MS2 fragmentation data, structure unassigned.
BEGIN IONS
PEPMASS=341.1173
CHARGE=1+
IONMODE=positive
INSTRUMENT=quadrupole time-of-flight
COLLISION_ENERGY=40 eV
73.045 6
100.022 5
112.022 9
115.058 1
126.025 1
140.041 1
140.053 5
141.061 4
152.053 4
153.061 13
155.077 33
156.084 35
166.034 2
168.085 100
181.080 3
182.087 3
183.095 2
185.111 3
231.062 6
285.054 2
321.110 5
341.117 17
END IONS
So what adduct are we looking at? [M+H]+. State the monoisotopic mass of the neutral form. 340.1091. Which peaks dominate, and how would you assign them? 168.085 C9H14NS+; 156.084 C8H14NS+; 155.077 C8H13NS+. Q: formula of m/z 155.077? C8H13NS+. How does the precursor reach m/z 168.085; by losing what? C4H9F2NO2S. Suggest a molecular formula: C13H22F2N2O2S2. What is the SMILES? CC(F)(F)CCS(=O)(=O)NCCc1nc(C(C)(C)C)cs1.
